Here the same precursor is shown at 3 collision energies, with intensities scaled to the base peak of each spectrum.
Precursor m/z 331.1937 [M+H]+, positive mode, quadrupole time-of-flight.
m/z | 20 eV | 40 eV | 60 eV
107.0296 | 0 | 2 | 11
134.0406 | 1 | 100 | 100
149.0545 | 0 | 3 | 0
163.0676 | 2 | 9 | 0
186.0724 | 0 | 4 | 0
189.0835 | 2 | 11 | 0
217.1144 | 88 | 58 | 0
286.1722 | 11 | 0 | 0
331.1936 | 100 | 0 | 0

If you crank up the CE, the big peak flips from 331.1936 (C18H24FN4O+) to 134.0406 (C8H5FN+).
FRAGMENTS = 286.1722 C17H21FN3+; 217.1144 C13H14FN2+; 189.0835 C11H10FN2+; 134.0406 C8H5FN+; 107.0296 C7H4F+
FORMULA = C18H23FN4O
SMILES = N#Cc1cc(F)ccc1CN1CCC(N2CCCC2C(N)=O)CC1
